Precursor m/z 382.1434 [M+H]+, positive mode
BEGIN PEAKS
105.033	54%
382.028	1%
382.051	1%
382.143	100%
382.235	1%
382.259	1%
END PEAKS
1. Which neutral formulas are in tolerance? C25H19NO3 (-1.0 ppm), C13H26ClF2NO7 (-1.2 ppm), C18H19N7OS (-2.8 ppm), C19H25Cl2N3O (-3.5 ppm); 57 CHNOPSFCl formulas within 5 ppm
2. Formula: C25H19NO3
3. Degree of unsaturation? 17
4. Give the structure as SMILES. O=C(Oc1c(-c2ccccc2)c(=O)n2c3c(cccc13)CCC2)c1ccccc1
5. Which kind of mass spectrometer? Orbitrap ID-X
6. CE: NCE 20%
